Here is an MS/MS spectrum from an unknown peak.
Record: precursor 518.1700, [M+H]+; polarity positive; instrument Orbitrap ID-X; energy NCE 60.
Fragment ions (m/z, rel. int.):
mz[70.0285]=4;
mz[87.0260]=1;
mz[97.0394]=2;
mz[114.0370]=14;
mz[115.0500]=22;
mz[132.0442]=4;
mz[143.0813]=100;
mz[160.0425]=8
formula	C23H27N5O7S
name	piperacillin
smiles	CCN1CCN(C(=O)NC(C(=O)NC2C(=O)N3C2SC(C)(C)C3C(=O)O)c2ccccc2)C(=O)C1=O
